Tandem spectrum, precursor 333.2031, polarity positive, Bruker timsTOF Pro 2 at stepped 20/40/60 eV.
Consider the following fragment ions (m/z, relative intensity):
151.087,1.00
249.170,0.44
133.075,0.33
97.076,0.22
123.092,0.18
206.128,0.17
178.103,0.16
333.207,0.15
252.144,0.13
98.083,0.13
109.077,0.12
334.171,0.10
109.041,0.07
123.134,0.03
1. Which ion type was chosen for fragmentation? [M+H]+
2. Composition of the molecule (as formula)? C16H24N6O2
3. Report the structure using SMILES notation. Cc1noc(C2CN(C(=O)c3cn(C)nc3C(C)C)CCN2C)n1
